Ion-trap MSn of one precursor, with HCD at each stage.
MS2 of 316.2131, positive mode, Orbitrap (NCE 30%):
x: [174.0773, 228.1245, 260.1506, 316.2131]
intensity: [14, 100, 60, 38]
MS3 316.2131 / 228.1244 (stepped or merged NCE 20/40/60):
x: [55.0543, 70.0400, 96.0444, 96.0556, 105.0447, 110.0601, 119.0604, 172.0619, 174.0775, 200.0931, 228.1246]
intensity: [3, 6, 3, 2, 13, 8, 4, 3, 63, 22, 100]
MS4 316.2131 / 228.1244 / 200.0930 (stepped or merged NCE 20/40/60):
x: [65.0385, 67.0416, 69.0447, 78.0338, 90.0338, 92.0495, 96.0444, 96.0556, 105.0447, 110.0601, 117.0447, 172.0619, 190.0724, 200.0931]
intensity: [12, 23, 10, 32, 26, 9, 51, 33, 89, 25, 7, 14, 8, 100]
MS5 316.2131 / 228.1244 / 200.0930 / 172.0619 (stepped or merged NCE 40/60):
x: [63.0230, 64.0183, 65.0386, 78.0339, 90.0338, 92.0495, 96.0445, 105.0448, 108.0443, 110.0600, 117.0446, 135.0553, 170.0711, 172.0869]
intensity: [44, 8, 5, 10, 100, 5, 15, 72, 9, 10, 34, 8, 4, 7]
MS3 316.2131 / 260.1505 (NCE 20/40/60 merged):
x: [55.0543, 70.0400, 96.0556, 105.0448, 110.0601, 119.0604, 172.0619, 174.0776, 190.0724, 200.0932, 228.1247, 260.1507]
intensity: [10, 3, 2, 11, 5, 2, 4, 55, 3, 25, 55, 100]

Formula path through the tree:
C17H26N5O+, minus C5H12O gives C12H14N5+, minus C2H4 gives C10H10N5+, minus C2H4 gives C8H6N5+
C17H26N5O+, minus C4H8 gives C13H18N5O+
ADDUCT	[M+H]+
FORMULA	C17H25N5O
SMILES	COC1CCN(c2nnc(-c3ccccn3)n2CC(C)C)CC1
